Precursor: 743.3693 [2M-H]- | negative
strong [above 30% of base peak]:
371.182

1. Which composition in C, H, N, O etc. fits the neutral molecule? C16H23F3N6O
2. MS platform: Bruker timsTOF Pro 2
3. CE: 20 eV
4. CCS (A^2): 256.1
